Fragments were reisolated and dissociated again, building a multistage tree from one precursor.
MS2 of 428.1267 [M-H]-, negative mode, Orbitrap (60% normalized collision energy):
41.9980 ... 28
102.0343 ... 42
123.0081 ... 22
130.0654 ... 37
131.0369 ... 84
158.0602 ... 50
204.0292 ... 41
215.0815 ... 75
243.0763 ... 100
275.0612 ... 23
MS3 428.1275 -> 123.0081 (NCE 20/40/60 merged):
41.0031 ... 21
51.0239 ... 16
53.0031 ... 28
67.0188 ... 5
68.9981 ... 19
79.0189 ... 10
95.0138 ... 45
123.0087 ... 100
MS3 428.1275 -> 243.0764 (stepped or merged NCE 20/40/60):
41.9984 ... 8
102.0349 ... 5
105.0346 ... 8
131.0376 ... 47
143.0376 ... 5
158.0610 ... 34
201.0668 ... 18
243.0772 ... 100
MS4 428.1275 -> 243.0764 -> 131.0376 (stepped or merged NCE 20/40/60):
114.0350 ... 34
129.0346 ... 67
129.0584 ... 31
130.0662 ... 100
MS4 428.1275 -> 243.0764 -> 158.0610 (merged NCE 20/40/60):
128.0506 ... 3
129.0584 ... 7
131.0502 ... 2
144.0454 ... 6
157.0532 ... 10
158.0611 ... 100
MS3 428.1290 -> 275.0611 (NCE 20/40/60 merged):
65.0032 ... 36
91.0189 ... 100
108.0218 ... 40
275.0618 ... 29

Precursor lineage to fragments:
C21H22N3O5S- -(C8H11NO2S)-> C13H11N2O3- -(C3H3NO2)-> C10H8NO-
- From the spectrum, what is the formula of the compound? C21H23N3O5S
- Resolved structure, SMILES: COc1ccc(-c2c(C)noc2NC(C)=O)cc1S(=O)(=O)N(C)c1ccc(C)cc1
- What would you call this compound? N-(4-{4-METHOXY-3-[METHYL(4-METHYLPHENYL)SULFAMOYL]PHENYL}-3-METHYL-1,2-OXAZOL-5-YL)ACETAMIDE
